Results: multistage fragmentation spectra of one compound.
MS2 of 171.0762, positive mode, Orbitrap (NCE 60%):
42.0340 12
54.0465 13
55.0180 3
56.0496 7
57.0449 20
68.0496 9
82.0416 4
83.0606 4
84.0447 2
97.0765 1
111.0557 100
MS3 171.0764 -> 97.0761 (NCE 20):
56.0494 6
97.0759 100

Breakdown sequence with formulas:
C7H11N2O3+ -(C2H2O3)-> C5H9N2+
{"adduct": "[M+H]+", "formula": "C7H10N2O3", "smiles": "C(=O)(O)CCC1C(=O)NN=C1C"}
